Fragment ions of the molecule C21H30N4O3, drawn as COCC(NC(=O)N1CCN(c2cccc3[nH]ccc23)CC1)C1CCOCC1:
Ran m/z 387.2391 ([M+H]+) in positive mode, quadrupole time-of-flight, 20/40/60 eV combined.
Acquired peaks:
strong (>30%): 202.1343 [C12H16N3+]
medium (5-30%): 159.0920 [C10H11N2+] 157.0763 [C10H9N2+] 158.0836 [C10H10N2+] 130.0656 [C9H8N+]
weak (<5%): 156.0698 [C10H8N2+] 228.1134 [C13H14N3O+] 132.0740 117.0576 [C8H7N+] 185.1075 [C12H13N2+]
